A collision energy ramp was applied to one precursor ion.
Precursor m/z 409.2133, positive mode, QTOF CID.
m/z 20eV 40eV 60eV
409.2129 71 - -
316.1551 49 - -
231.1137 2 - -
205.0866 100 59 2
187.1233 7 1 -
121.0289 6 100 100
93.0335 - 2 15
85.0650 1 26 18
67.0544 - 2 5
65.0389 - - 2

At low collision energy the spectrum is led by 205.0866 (C12H13O3+); at high energy, 121.0289 (C7H5O2+) takes over.
- So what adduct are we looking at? [M+H]+
- Top-ranked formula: C24H28N2O4
- SMILES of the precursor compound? c1ccc(NC(=O)C2CCN(C(=O)c3ccc(OCC4CCCO4)cc3)CC2)cc1
